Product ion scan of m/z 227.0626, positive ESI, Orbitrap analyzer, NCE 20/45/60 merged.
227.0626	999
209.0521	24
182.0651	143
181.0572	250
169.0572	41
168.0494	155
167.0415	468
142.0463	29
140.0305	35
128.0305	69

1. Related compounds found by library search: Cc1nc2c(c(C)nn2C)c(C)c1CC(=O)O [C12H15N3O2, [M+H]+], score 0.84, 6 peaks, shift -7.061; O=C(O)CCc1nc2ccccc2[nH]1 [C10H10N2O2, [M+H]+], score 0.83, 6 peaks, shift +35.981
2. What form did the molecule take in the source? [M+H]+
3. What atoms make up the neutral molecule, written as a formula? C10H8F2N2O2
4. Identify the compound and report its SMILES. C(C(=O)O)n1c(C)nc2cc(F)c(F)cc21
5. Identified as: 2-(5,6-difluoro-2-methyl-1H-1,3-benzodiazol-1-yl)acetic acid
